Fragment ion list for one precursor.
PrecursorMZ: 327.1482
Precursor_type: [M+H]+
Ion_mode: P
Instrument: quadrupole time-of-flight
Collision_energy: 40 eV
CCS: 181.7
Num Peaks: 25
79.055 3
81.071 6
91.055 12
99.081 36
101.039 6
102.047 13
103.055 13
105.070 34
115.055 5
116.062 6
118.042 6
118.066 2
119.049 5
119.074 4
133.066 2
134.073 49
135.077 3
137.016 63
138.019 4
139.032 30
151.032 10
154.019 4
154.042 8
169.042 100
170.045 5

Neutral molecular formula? C16H23ClN2O3
Structural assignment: COCC(NC(=O)NCC1CCOCC1)c1ccc(Cl)cc1
